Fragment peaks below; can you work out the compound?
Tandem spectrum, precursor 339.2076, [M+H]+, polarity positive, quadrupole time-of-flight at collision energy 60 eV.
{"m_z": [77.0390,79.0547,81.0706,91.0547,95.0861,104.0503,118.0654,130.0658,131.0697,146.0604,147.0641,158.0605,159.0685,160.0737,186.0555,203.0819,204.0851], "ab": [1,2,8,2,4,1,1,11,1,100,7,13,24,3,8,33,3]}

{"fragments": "203.0819 C11H11N2O2+; 159.0685 C10H9NO+; 158.0605 C10H8NO+; 146.0604 C9H8NO+; 130.0658 C9H8N+", "formula": "C21H26N2O2", "smiles": "O=c1ccn(CC(=O)NC2CC3CCC2(C)C3(C)C)c2ccccc12"}
